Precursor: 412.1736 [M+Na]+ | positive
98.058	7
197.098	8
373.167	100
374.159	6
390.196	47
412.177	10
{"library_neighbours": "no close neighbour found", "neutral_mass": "389.1852", "formula": "C22H23N5O2", "smiles": "c1c(C(N)=O)ccc(N2CCCC2)c1NC(=O)c1ccc(Cn2cccn2)cc1", "instrument": "Bruker timsTOF Pro 2", "collision_energy": "stepped 20/40/60 eV", "ccs": "195.4"}
